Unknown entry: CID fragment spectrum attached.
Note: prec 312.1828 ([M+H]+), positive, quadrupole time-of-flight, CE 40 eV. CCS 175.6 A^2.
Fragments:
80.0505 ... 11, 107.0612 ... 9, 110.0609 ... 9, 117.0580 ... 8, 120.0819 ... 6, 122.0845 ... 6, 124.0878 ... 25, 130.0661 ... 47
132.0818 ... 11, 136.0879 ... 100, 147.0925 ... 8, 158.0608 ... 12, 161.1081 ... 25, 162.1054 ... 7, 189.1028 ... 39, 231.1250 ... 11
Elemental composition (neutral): C17H21N5O. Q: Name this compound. (4S,5R)-4-{[(4,5-dimethylpyrimidin-2-yl)amino]methyl}-1-methyl-5-(pyridin-4-yl)pyrrolidin-2-one. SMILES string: c1cc(C2C(CNc3ncc(C)c(C)n3)CC(=O)N2C)ccn1.
